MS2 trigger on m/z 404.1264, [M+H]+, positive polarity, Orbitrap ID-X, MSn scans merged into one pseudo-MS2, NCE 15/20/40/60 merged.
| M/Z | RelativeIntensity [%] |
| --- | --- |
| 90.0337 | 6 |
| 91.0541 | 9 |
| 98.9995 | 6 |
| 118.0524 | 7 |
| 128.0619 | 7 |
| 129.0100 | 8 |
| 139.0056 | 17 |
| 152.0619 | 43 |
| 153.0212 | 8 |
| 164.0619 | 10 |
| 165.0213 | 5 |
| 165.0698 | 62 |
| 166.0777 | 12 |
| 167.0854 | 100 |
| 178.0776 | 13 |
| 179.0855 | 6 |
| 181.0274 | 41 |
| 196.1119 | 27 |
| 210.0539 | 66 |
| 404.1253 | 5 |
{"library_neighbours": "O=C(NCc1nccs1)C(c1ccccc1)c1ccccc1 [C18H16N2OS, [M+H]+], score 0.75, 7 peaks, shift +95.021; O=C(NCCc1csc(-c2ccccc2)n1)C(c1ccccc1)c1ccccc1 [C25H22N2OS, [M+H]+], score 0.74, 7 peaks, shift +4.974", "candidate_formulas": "C20H22FN3OS2 (+0.7 ppm), C22H18ClN5O (-2.1 ppm), C10H20F2N7O6P (+2.6 ppm), C12H26N3O8PS (+3.2 ppm); 84 CHNOPSFCl formulas within 5 ppm", "formula": "C22H18ClN5O", "fragments": "210.0539 C8H9ClN5+; 196.1119 C14H14N+; 181.0274 C7H6ClN4+; 178.0776 C14H10+; 167.0854 C13H11+; 166.0777 C13H10+; 165.0698 C13H9+; 91.0541 C7H7+", "diagnostic_ions": "91.0541 = benzyl/tropylium", "smiles": "O=C(NCc1nnnn1-c1ccc(Cl)cc1)C(c1ccccc1)c1ccccc1"}
